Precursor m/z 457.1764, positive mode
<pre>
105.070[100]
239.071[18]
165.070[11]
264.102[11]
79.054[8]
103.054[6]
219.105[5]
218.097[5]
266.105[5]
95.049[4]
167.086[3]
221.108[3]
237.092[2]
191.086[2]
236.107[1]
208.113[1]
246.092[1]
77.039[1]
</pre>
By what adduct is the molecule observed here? [M+H]+
MolecularFormula: C27H24N2O5
Assign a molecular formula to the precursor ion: C27H25N2O5+
Which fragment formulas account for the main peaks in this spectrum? 264.102 C17H14NO2+; 165.070 C13H9+; 105.070 C8H9+
What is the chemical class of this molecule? Benzene and substituted derivatives / Biphenyls and derivatives
Compound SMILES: Cc1noc(-c2ccc(-c3ccc(CC(=O)O)cc3)cc2)c1NC(=O)OC(C)c1ccccc1
MS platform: Orbitrap ID-X
Which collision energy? NCE 60
